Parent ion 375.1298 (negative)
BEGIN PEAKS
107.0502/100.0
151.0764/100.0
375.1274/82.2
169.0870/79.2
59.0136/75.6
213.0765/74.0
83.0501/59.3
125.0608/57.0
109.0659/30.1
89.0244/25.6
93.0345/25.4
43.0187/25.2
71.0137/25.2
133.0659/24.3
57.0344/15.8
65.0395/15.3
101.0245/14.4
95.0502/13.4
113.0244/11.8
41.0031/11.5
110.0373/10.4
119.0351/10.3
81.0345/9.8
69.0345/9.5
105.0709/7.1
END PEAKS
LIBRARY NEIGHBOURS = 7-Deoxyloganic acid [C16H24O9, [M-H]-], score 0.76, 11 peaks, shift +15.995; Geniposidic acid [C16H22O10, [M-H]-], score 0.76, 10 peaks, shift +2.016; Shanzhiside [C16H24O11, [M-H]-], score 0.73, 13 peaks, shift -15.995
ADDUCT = [M-H]-
CANDIDATE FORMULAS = C9H23F2N8O2PS (+0.1 ppm), C16H24O10 (+0.3 ppm), C13H16F4N8O (-3.3 ppm), C23H18F2N2O (-4.4 ppm); 54 CHNOPSFCl formulas within 5 ppm
FORMULA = C16H24O10
PRECURSOR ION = C16H23O10-
SMILES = C(O)C1OC(OC2OC=C(C(=O)O)C3CCC(C)(O)C23)C(O)C(O)C1O
NAME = Mussaenosidic acid
REPORTED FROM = Cistanche tubulosa, Cistanche phelypaea, Utricularia australis, Scutellaria albida and others
INSTRUMENT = Orbitrap ID-X, MSn scans merged into one pseudo-MS2
COLLISION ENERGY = NCE 20/30/40/60 merged
